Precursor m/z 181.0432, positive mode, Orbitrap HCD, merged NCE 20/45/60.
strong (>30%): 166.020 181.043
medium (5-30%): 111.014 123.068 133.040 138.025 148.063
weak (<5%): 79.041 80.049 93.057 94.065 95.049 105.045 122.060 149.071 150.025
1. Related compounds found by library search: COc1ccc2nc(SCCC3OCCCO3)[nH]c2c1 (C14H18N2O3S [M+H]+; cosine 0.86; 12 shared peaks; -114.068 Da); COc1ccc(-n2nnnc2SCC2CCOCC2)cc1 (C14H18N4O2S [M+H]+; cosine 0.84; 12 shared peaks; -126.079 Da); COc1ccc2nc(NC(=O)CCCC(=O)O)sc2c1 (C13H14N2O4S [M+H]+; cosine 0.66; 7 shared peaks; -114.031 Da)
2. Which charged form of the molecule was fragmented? [M+H]+
3. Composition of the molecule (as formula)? C8H8N2OS
4. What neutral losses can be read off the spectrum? CH3 (a methyl radical) to 166.020
5. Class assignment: Benzimidazoles
6. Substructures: methoxy, benzene ring, imidazole
7. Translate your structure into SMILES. COc1ccc2[nH]c(=S)[nH]c2c1
